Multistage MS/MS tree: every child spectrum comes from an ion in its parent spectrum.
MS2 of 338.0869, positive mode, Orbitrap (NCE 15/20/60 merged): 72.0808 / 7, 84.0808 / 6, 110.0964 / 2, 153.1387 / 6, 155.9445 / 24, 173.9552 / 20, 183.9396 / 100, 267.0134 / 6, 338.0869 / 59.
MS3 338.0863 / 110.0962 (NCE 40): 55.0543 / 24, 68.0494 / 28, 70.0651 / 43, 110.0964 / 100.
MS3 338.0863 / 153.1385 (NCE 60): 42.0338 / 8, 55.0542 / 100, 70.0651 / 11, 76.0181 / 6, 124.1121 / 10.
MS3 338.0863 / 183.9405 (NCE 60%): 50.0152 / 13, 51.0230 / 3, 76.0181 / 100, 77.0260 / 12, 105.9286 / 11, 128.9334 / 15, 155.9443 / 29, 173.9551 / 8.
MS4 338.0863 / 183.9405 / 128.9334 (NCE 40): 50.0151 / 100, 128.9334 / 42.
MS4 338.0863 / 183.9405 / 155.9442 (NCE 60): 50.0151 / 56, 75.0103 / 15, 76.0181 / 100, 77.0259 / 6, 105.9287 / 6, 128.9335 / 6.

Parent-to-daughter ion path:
C15H21BrN3O+, minus C8H9BrN2O gives C7H12N+
C15H21BrN3O+, minus C6H4BrNO gives C9H17N2+
C15H21BrN3O+, minus C9H18N2 gives C6H3BrNO+, minus C2HNO gives C4H2Br+
C15H21BrN3O+, minus C9H18N2 gives C6H3BrNO+, minus CO gives C5H3BrN+
Question: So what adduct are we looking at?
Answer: [M+H]+
Question: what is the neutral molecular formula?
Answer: C15H20BrN3O
Question: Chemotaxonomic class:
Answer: Organoheterocyclic compounds > Pyridines and derivatives > Pyridinecarboxylic acids and derivatives
Question: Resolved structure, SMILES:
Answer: O=C(c1cncc(Br)c1)N1CCC(N2CCCC2)CC1
